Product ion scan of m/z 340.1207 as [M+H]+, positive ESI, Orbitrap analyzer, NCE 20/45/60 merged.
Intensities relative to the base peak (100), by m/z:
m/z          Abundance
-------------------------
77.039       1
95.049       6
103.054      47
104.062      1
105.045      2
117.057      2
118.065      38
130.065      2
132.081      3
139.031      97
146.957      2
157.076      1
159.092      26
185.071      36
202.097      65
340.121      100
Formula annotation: C19H18ClN3O. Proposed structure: Cc1c(C(=O)NC(C)c2ccc(Cl)cc2)cnn1-c1ccccc1.
